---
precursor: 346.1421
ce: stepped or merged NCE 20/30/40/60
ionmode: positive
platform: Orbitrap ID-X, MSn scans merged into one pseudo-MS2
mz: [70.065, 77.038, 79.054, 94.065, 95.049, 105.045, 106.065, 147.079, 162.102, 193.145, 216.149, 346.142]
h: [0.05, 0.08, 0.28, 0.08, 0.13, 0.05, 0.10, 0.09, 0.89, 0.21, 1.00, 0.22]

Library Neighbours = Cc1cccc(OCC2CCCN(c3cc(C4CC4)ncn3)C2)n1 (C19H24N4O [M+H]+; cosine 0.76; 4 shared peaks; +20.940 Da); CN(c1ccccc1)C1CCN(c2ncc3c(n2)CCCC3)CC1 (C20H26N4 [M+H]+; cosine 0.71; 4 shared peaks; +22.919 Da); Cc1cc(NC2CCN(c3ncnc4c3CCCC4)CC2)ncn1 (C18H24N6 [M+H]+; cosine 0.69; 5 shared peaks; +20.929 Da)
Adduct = [M+H]+
Candidate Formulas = C11H21F2N3O7 (+0.2 ppm), C17H19F4NO2 (-1.1 ppm), C13H25ClFNO6 (-1.8 ppm), C17H20ClN5O (-2.4 ppm), C13H26F2NO3PS (+2.7 ppm); 34 CHNOPSFCl formulas within 5 ppm
Formula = C17H20ClN5O
Smiles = Clc1cnc(OC2CCN(c3ncnc4c3CCCC4)CC2)nc1
